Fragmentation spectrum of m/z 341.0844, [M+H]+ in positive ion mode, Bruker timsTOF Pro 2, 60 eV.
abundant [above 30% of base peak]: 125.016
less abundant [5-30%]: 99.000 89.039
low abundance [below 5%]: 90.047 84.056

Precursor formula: C14H18ClN4O2S+
Single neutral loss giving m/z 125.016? C7H12N4O2S
Predicted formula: C14H17ClN4O2S
In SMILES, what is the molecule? Cc1cc(Cl)ccc1S(=O)(=O)N1CCCC1c1nncn1C
Name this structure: 3-[1-(4-chloro-2-methylbenzenesulfonyl)pyrrolidin-2-yl]-4-methyl-4H-1,2,4-triazole
